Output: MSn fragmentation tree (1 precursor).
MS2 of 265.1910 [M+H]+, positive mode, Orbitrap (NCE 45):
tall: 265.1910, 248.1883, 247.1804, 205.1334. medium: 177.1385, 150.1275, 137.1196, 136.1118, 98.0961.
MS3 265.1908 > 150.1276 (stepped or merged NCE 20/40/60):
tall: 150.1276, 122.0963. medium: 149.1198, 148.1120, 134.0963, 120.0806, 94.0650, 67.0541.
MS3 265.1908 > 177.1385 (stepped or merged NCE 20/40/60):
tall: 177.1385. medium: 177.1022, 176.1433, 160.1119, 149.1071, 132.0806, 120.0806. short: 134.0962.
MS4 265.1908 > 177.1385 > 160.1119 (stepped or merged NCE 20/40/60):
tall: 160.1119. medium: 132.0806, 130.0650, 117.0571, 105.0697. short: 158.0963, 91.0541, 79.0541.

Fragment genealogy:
C15H25N2O2+ -(C5H9NO2)-> C10H16N+
C15H25N2O2+ -(C4H8O2)-> C11H17N2+ -(H3N)-> C11H14N+
So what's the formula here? C15H24N2O2. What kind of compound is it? Matrine alkaloids. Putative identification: Oxysophoridine. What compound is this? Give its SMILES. O=C1CCCC2C3CCC[N+]4([O-])CCCC(CN12)C34.
